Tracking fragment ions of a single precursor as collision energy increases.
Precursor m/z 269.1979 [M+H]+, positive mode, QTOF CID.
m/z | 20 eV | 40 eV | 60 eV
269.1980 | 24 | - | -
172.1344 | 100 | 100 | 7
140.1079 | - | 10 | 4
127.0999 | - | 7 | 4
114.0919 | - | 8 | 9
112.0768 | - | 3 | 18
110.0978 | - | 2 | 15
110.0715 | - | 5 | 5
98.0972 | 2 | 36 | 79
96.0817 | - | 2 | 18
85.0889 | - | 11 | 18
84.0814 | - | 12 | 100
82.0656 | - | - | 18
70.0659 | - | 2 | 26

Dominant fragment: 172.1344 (C9H18NO2+) at low energy, 84.0814 (C5H10N+) at high energy.
FRAGMENTS: 172.1344 C9H18NO2+; 140.1079 C8H14NO+; 112.0768 C6H10NO+; 110.0978 C7H12N+; 98.0972 C6H12N+; 96.0817 C6H10N+; 85.0889 C5H11N+; 84.0814 C5H10N+
FORMULA: C13H24N4O2
SMILES: CCn1ncnc1CN1CC(COC)OC(C)(C)C1
